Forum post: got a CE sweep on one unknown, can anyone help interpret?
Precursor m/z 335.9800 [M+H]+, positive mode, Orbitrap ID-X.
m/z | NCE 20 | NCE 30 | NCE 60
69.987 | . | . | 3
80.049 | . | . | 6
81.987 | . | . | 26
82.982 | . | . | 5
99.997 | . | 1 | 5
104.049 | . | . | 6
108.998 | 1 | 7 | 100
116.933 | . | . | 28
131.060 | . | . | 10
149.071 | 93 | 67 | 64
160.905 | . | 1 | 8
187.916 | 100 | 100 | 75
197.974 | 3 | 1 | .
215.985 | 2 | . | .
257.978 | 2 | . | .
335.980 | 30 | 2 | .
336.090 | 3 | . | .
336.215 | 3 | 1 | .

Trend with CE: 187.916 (C5H3BrNS+) dominant early, 108.998 (C5H3NS+) dominant late.
{"formula": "C13H10BrN3OS", "smiles": "c1(C)cc(C)c(C#N)c(=O)n1N=Cc1ccc(Br)s1"}
